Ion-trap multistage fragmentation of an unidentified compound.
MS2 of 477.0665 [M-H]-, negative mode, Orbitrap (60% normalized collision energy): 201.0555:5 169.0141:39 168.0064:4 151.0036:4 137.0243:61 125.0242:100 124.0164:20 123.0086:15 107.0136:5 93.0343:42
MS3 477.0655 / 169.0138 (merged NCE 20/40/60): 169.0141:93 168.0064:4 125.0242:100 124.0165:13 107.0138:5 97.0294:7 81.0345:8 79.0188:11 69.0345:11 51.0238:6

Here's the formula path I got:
C21H17O13-, minus C14H12O8 gives C7H5O5-
{"formula": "C21H18O13", "class": "Benzene and substituted derivatives / Benzoic acids and derivatives", "smiles": "O(C(=O)c1cc(O)c(O)c(O)c1)C1CC(C(=O)O)=CC(OC(=O)c2cc(O)c(O)c(O)c2)C1O", "name": "3,5-Di-O-galloylshikimic acid", "reported_from": "Castanopsis sieboldii, Castanopsis cuspidata"}
